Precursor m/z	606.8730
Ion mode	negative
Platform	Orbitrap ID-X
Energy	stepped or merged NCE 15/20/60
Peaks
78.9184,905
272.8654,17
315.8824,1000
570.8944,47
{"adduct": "[M+Cl]-", "formula": "C16H8Br2F6N6O", "class": "Azoles / Tetrazoles", "smiles": "O=C(Nc1cc(C(F)(F)F)cc(C(F)(F)F)c1)Nc1c(Br)cc(Br)cc1-c1nn[nH]n1"}
